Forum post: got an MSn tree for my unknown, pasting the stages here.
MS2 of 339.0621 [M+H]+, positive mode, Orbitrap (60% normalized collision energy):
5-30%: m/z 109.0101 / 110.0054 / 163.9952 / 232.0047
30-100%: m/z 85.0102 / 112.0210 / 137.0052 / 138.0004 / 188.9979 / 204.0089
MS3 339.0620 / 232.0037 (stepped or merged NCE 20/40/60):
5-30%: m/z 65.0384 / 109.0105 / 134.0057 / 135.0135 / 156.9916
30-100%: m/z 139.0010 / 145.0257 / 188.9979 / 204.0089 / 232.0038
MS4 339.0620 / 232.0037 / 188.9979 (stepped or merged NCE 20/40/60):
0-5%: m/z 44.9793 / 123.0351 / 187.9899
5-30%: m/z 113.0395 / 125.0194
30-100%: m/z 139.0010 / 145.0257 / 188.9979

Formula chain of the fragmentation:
C12H14F3N2O4S+, minus C3H9NO3 gives C9H5F3NOS+, minus CHNO gives C8H4F3S+
Q: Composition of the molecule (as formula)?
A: C12H13F3N2O4S
Q: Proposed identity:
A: ethyl 4-hydroxy-2-oxo-6-(thiophen-2-yl)-4-(trifluoromethyl)hexahydropyrimidine-5-carboxylate
Q: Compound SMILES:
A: CCOC(=O)C1C(c2cccs2)NC(=O)NC1(O)C(F)(F)F
